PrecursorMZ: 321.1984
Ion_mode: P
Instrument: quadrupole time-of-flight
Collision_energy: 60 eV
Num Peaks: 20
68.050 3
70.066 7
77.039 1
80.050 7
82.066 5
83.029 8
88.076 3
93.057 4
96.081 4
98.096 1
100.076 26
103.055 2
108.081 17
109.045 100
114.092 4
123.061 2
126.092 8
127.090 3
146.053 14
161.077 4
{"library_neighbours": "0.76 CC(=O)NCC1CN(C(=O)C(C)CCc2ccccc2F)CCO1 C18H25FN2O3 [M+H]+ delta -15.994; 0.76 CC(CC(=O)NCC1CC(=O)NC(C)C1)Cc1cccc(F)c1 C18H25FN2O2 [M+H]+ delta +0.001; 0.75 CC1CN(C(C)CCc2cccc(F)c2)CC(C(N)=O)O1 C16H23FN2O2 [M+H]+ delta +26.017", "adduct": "[M+H]+", "candidate_formulas": "C18H28N2OS (-3.5 ppm), C18H25FN2O2 (+3.5 ppm), C15H26F6 (-8.6 ppm); 21 CHNOPSFCl formulas within 10 ppm", "formula": "C18H25FN2O2", "precursor_ion": "C18H26FN2O2+", "diagnostic_ions": "109.045 = fluorobenzyl; 70.066 = pyrrolinium (proline/pyrrolidine immonium)", "rdbe": "7", "groups": "amide; alcohol; tertiary amine; benzene ring; pyrrolidine; aryl fluoride", "smiles": "c1(CC(C)CC(=O)N2CC(N3CCC(O)C3)C2)cccc(F)c1"}
